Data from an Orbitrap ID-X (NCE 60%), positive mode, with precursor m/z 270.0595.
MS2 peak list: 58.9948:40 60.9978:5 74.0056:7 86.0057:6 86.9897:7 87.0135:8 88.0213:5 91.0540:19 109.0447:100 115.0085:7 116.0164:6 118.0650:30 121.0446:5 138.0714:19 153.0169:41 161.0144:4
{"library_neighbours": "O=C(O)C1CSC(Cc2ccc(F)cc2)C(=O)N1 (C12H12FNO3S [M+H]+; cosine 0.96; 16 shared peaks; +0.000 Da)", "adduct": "[M+H]+", "formula": "C12H12FNO3S", "fragments": "153.0169 C8H6FS+; 138.0714 C8H9FN+; 118.0650 C8H8N+; 109.0447 C7H6F+; 58.9948 C2H3S+", "smiles": "O=C(O)C1CSC(Cc2ccccc2F)C(=O)N1"}
